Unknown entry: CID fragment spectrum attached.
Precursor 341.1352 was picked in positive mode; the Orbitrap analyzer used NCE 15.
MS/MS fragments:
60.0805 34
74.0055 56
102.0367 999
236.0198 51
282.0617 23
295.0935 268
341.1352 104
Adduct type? [M+H]+. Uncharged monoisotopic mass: 340.1279. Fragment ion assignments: 295.0935 C14H19N2OS2+, 102.0367 C4H8NS+, 74.0055 C2H4NS+. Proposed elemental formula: C16H24N2O2S2. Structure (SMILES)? CCOC(=O)c1c(NC(=S)N(C)CC)sc2c1C(C)CCC2. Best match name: ethyl 2-({[ethyl(methyl)amino]carbothioyl}amino)-4-methyl-4,5,6,7-tetrahydro-1-benzothiophene-3-carboxylate.
